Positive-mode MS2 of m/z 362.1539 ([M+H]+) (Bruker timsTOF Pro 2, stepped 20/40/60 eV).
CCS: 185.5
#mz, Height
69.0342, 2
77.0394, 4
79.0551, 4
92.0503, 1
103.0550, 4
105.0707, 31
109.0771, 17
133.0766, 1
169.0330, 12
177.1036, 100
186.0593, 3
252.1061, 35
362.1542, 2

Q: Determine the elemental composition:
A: C18H23N3O3S
Q: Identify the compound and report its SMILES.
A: c1(S(=O)(=O)NC2(c3noc(C4CC4)n3)CCCC2)ccc(C)c(C)c1
Q: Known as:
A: N-[1-(5-cyclopropyl-1,2,4-oxadiazol-3-yl)cyclopentyl]-3,4-dimethylbenzene-1-sulfonamide
